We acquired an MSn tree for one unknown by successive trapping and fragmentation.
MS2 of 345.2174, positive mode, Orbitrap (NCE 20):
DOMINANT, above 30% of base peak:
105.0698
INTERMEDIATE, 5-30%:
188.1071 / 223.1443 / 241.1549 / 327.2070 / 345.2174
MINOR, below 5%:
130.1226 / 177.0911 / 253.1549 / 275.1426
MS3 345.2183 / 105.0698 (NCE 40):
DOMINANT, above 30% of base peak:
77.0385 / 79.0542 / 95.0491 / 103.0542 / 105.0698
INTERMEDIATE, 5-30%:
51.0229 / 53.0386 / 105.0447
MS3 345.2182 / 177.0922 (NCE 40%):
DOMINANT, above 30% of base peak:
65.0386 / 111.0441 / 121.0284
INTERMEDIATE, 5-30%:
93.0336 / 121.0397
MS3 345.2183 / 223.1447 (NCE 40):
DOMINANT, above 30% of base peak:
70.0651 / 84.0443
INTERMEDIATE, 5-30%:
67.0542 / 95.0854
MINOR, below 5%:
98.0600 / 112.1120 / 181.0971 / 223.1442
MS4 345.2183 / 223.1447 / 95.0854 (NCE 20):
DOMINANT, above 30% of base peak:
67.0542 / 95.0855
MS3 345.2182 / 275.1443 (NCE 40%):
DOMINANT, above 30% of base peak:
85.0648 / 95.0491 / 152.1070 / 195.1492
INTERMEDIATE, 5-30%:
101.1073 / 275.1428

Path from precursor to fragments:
C20H29N2O3+, minus C12H20N2O3 gives C8H9+
C20H29N2O3+, minus C9H16N2O gives C11H13O2+
C20H29N2O3+, minus C8H10O gives C12H19N2O2+, minus C5H8N2O2 gives C7H11+
ADDUCT: [M+H]+
FORMULA: C20H28N2O3
SMILES: Cc1ccc(CN2C(=O)CCC2C(=O)N2CCCC2CC(C)O)cc1
